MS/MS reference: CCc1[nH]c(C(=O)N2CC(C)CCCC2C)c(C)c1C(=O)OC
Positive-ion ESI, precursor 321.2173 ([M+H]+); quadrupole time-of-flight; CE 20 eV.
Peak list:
STRONG (> 30 %): [321.218 [C18H29N2O3+], 154.123 [C9H16NO+], 128.144 [C8H18N+]]
MEDIUM (5–30 %): [194.082 [C10H12NO3+]]
CCS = 178.2
